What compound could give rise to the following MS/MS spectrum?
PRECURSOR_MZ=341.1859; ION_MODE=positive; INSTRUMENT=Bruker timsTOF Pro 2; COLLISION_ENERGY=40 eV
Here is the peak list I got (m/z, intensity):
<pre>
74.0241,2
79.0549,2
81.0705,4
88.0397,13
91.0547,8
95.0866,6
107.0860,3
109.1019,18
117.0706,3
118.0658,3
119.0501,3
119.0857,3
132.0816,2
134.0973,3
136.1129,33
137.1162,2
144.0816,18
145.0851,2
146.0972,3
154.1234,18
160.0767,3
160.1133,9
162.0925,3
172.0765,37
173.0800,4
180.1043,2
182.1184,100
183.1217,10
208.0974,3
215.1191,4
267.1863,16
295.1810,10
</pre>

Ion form [M+H]+; neutral M computed as 341.1859 - 1.0073 = 340.1786.
Within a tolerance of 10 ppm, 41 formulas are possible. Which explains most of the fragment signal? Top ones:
C20H24N2O3 -0.2 ppm, 94%
C14H25N6O2P +2.8 ppm, 96%
C13H21FN8O2 +4.3 ppm, 96%
Tie-break: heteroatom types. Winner C20H24N2O3 (-0.2 ppm, RDBE 10); runner-up C14H25N6O2P needs more element kinds.
The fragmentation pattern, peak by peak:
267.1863 C18H23N2+, loss of C2H2O3
182.1184 C10H16NO2+, loss of C10H9NO
172.0765 C11H10NO+, loss of C9H15NO2
154.1234 C9H16NO+, loss of C11H9NO2
144.0816 C10H10N+, loss of C10H15NO3
136.1129 C9H14N+, loss of C11H11NO3
109.1019 C8H13+, loss of C12H12N2O3
Bond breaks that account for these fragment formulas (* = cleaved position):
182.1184 *CN1C(C(=O)O)CC2CCCCC21
172.0765 *Cc1cc(-c2ccc(C)cc2)no1
154.1234 *C(=O)C1CC2CCCCC2N1*
136.1129 *CN1C(*)CC2CCCCC21
Result: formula C20H24N2O3, SMILES Cc1ccc(-c2cc(CN3C(C(=O)O)CC4CCCCC43)on2)cc1
